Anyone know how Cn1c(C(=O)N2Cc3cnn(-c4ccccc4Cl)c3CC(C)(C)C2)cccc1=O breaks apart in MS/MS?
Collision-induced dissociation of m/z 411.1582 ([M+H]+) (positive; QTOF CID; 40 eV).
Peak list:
strong (>30%): 110.060 [C6H8NO+] 170.084 [C11H10N2+] 205.053 [C11H10ClN2+] 274.111 [C15H17ClN3+] 411.159 [C22H24ClN4O2+]
medium (5-30%): 108.045 [C6H6NO+] 136.040 [C7H6NO2+] 191.082 [C10H11N2O2+]
Collision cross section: 197.7
